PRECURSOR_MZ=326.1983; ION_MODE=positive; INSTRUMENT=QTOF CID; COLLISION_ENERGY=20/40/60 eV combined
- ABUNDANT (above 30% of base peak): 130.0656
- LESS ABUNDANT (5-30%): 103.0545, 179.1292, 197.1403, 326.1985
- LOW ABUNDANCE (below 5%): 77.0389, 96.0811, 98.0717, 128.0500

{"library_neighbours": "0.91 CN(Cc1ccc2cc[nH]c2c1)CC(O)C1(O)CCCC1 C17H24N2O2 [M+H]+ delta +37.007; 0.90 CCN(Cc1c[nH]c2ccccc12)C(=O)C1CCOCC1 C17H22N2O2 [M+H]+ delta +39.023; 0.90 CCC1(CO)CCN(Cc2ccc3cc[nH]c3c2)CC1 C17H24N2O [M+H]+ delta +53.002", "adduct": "[M+H]+", "formula": "C18H23N5O", "smiles": "Cn1cnnc1CC1(O)CCCN(Cc2cccc3[nH]ccc23)C1", "name": "1-[(1H-indol-4-yl)methyl]-3-[(4-methyl-4H-1,2,4-triazol-3-yl)methyl]piperidin-3-ol"}
